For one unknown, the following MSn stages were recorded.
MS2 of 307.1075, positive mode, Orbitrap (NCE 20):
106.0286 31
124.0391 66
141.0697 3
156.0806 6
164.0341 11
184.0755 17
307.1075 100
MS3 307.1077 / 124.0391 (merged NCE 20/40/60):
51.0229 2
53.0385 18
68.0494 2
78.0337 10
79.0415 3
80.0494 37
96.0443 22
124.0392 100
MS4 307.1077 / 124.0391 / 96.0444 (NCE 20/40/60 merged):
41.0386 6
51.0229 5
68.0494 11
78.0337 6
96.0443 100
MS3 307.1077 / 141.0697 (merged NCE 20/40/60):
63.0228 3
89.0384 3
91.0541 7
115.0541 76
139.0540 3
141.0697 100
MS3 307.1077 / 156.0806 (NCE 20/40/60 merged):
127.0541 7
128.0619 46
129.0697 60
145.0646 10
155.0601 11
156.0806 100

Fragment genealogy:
C18H15N2O3+, minus C12H9NO gives C6H6NO2+, minus CO gives C5H6NO+
C18H15N2O3+, minus C7H5NO3 gives C11H10N+
Ionization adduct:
[M+H]+
Provide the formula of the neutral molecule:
C18H14N2O3
SMILES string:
O=C(COC(=O)c1cccnc1)Nc1ccc2ccccc2c1
Proper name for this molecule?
2-(naphthalen-2-ylamino)-2-oxoethyl pyridine-3-carboxylate
